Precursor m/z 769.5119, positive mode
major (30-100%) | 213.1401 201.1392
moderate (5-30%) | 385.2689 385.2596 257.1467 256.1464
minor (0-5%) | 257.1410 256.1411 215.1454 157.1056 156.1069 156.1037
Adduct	[2M+H]+
Formula	C22H32N4O2
Rdbe	9
Smiles	CCc1nn(-c2ccccc2)c(CC)c1CNC(=O)N1CC(C)C(C)(CO)C1
Instrument	Bruker timsTOF Pro 2
Collision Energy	60 eV
Ccs	285.3
